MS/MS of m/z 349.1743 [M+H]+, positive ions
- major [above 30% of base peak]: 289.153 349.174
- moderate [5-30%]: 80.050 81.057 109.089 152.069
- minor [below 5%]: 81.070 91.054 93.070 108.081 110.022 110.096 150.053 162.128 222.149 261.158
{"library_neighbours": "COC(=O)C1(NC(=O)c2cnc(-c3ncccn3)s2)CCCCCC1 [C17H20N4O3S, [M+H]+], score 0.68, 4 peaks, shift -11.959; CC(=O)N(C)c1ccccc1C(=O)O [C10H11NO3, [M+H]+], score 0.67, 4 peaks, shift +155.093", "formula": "C16H23F3N2O3", "groups": "ester; lactam; methoxy; tertiary amine; pyrrolidine; trifluoromethyl", "smiles": "COC(=O)C1C2CCCC2CN1C1CCCN(CC(F)(F)F)C1=O", "instrument": "Bruker timsTOF Pro 2", "collision_energy": "stepped 20/40/60 eV", "ccs": "174.1"}
